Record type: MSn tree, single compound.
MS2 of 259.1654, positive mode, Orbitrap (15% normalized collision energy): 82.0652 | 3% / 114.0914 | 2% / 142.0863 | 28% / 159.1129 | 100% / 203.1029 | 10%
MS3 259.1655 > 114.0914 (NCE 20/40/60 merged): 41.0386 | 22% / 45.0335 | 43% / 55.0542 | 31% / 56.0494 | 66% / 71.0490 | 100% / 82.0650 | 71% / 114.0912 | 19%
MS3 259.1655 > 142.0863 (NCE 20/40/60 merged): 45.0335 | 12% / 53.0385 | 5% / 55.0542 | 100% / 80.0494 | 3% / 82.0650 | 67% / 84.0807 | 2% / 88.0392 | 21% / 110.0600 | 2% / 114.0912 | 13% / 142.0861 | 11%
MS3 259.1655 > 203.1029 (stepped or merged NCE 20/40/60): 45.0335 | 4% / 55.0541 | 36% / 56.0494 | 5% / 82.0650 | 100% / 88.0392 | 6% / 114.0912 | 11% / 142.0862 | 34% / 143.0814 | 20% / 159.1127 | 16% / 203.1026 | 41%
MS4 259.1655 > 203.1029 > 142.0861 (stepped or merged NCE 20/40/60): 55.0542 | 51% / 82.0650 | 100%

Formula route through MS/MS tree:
C12H23N2O4+ -(C6H11NO3)-> C6H12NO+
C12H23N2O4+ -(C5H11NO2)-> C7H12NO2+
C12H23N2O4+ -(C4H8)-> C8H15N2O4+ -(CH3NO2)-> C7H12NO2+
Adduct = [M+H]+
Formula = C12H22N2O4
Name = 1-tert-Butyl 2-methyl 4-aminopiperidine-1,2-dicarboxylate
Smiles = COC(=O)C1CC(N)CCN1C(=O)OC(C)(C)C
